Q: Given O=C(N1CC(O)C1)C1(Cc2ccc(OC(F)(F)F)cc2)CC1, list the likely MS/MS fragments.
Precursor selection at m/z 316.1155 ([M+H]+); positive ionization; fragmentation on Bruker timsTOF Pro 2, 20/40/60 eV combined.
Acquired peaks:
-----
	316.1166 (100)
	288.1216 (7)
	246.0745 (6)
	243.0640 (6)
	215.0687 (7)
	175.0377 (25)
	129.0706 (3)
	128.0629 (3)
	109.0458 (6)
	100.0401 (22)
-----
CCS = 166.6
